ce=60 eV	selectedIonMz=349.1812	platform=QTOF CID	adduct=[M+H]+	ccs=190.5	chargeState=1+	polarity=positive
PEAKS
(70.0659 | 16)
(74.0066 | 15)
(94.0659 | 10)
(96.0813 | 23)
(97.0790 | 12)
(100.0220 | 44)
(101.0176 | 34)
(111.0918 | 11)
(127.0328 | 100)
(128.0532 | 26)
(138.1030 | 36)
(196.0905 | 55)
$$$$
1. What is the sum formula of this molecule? C16H24N6OS
2. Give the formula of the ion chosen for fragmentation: C16H25N6OS+
3. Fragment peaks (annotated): 196.0905 C9H14N3S+, 138.1030 C7H12N3+, 127.0328 C5H7N2S+
4. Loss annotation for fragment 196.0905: C7H11N3O
5. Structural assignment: C(C)(c1nc(C)no1)N1CCN(c2nc(C3CCCC3)ns2)CC1
